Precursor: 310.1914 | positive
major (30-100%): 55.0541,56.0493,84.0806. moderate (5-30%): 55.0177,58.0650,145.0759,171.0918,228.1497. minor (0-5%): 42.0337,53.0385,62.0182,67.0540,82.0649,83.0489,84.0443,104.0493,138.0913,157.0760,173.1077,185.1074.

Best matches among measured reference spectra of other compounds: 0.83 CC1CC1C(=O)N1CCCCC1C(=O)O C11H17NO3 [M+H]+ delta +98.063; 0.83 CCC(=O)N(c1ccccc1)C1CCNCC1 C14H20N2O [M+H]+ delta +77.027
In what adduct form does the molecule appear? [M+H]+
Formula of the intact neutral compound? C19H23N3O
Exercise: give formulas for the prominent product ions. 228.1497 C14H18N3+, 145.0759 C9H9N2+, 84.0806 C5H10N+, 56.0493 C3H6N+, 55.0541 C4H7+
Any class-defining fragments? 84.0806 = tetrahydropyridinium (piperidine type)
Moieties: amide; benzene ring; piperidine; pyrazole
Identify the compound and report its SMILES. c1ccccc1-n1cc(C2CCN(C(=O)C3CCC3)CC2)cn1
Identify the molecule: 1-CYCLOBUTANECARBONYL-4-(1-PHENYL-1H-PYRAZOL-4-YL)PIPERIDINE
Instrument: Orbitrap ID-X
Energy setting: NCE 60%
